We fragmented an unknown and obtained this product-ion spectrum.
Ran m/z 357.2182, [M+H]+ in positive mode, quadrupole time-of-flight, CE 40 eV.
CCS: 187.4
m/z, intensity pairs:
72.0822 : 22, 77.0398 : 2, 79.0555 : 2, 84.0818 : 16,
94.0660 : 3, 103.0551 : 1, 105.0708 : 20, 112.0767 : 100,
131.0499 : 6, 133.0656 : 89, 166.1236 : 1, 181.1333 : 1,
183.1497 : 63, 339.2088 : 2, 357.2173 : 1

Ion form [M+H]+; neutral M computed as 357.2182 - 1.0073 = 356.2109.
Within 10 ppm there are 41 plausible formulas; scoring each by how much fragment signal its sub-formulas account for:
C14H28N8OS +0.7 ppm, 100%
C21H28N2O3 +2.6 ppm, 100%
C15H29N6O2P +5.5 ppm, 100%
C14H25FN8O2 +6.9 ppm, 100%
Candidate C21H28N2O3 preferred (+2.6 ppm, RDBE 9); candidates such as C14H28N8OS achieve the same coverage only with more heteroatom kinds.
Assign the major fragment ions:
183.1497 C10H19N2O+, loss of C11H10O2
133.0656 C9H9O+, loss of C12H20N2O2
131.0499 C9H7O+, loss of C12H22N2O2
112.0767 C6H10NO+, loss of C15H19NO2
105.0708 C8H9+, loss of C13H20N2O3
84.0818 C5H10N+, loss of C16H19NO3; tetrahydropyridinium (piperidine type)
72.0822 C4H10N+, loss of C17H19NO3
Fragment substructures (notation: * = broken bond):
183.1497 *N1CCC(C(=O)N2CCCC2)CC1
133.0656 *C1CCOc2ccccc21
131.0499 *C1CCOc2ccccc21
84.0818 *C1CCN(*)CC1
In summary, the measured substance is O=C(CC1CCOc2ccccc21)N1CCC(C(=O)N2CCCC2)CC1, of composition C21H28N2O3.
